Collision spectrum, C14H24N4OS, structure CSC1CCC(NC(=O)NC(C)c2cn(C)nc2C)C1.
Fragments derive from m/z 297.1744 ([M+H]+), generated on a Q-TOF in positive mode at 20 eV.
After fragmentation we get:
  97.0764: 31
  123.0921: 100
  127.0868: 23
  166.0979: 6
  297.1749: 7
CCS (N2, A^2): 181.9
